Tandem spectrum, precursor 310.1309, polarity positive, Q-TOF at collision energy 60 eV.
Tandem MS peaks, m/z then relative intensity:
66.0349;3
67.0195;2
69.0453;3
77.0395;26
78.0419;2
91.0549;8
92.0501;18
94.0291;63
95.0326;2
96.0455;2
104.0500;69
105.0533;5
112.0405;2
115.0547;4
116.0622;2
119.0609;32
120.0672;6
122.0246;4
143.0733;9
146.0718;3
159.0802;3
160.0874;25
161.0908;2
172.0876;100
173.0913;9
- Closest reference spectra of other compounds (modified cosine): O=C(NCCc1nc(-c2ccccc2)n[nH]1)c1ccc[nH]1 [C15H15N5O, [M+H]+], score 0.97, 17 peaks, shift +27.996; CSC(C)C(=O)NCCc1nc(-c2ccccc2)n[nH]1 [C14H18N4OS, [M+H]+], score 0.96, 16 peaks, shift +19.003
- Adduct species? [M+H]+
- Possible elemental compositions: C11H18F3N5S (+0.4 ppm), C13H24FNO2S2 (+1.2 ppm), C8H17ClFN9O (+2.5 ppm), C16H15N5O2 (+3.4 ppm); 32 CHNOPSFCl formulas within 10 ppm
- MolecularFormula: C16H15N5O2
- formula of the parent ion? C16H16N5O2+
- Which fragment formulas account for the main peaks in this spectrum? 172.0876 C10H10N3+; 160.0874 C9H10N3+; 122.0246 C6H4NO2+; 119.0609 C7H7N2+; 94.0291 C5H4NO+; 77.0395 C6H5+; 66.0349 C4H4N+
- Which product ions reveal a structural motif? 77.0395 = phenyl
- Anyone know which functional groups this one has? amide; benzene ring; pyridine
- Identify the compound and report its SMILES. O=C(NCCc1nc(-c2ccccc2)n[nH]1)c1ncccc1O
